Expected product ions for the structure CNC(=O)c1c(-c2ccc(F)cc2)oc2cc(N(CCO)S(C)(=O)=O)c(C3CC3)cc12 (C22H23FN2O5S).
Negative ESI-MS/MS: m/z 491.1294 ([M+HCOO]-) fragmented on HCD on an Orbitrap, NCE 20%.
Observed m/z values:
44.9978 536
94.9805 52
312.1025 631
324.1029 722
367.1450 448
388.1012 960
445.1233 999
